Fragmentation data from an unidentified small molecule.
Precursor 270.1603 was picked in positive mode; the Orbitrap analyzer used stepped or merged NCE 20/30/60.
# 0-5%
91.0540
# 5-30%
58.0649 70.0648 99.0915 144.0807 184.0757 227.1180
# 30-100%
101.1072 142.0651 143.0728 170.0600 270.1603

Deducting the [M+H]+ adduct from the precursor gives 270.1603 - 1.0073 = 269.1530 Da.
4 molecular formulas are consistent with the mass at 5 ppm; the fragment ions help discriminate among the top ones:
C8H21ClFN7 -0.3 ppm, 62%
C16H19N3O +0.8 ppm, 100%
C8H23N5O3S +3.2 ppm, 38%
C13H20FN3O2 -3.5 ppm, 40%
The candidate C16H19N3O wins on explained fragment intensity; error +0.8 ppm, RDBE 9.
MS2 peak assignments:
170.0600 C11H8NO+, loss of C5H12N2
143.0728 C10H9N+, loss of C6H11N2O
142.0651 C10H8N+, loss of C6H12N2O
101.1072 C5H13N2+, loss of C11H7NO
58.0649 C3H8N+, loss of C13H12N2O
Conclusion: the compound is CN1CCN(C(=O)Cc2cccc3ncccc23)CC1, formula C16H19N3O.
